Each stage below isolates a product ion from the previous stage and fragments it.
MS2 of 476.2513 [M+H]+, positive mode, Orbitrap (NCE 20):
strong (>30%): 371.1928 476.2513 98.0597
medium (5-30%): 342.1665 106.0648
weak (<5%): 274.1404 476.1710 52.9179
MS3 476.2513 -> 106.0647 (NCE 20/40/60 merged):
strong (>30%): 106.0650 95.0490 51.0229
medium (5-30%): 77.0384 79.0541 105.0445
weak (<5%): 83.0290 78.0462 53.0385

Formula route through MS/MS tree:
C29H32F2N3O+ -(C22H24F2N2O)-> C7H8N+
1. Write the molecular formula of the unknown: C29H31F2N3O
2. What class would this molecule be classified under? Benzenoids > Benzene and substituted derivatives > Diphenylmethanes
3. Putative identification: Fluspirilene
4. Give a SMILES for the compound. C1CN(CCCC(c2ccc(F)cc2)c2ccc(F)cc2)CCC12C(=O)NCN2c1ccccc1
